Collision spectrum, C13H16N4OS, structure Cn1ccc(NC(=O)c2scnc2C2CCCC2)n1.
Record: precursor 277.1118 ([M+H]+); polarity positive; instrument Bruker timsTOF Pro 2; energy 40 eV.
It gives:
154.069:100 = C8H12NS+
124.051:66 = C5H6N3O+
98.007:24 = C4H4NS+
112.022:15 = C5H6NS+
162.038:12 = C9H8NS+
125.046:9
108.056:8 = C5H6N3+
180.049:8 = C9H10NOS+
